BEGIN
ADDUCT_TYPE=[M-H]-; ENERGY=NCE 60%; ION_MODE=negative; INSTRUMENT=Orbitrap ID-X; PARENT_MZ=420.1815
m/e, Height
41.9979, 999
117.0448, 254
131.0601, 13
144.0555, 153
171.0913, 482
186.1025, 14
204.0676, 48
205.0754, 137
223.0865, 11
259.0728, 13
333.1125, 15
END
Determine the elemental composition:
C26H23N5O
Identify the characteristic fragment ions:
41.9979 = cyanate
Give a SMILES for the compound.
c12ccccc1[nH]c(C(NC(=O)c1cc(-c3cccnc3)nc3ccccc13)C(C)C)n2
